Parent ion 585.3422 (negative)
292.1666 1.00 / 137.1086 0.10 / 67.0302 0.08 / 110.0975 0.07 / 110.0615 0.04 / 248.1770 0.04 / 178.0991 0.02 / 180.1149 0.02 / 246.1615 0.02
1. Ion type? [2M-H]-
2. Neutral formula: C15H23N3O3
3. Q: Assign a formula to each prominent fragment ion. 292.1666 C15H22N3O3-, 248.1770 C14H22N3O-, 137.1086 C8H13N2-, 110.0615 C6H8NO-, 67.0302 C3H3N2-
4. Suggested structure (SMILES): O=C(O)C1(NC(=O)c2ccnn2C(CC)CC)CCCC1
5. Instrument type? Bruker timsTOF Pro 2
6. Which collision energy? 60 eV
7. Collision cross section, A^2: 248.3
